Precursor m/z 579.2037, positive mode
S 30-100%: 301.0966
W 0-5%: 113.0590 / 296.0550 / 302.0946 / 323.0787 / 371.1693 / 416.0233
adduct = [2M+Na]+
neutral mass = 278.1067
formula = C14H15FN2O3
smiles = Cc1cc(F)cc2[nH]c(C(=O)NCC(C)C(=O)O)cc12
instrument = Bruker timsTOF Pro 2
collision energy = 40 eV
ccs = 225.6
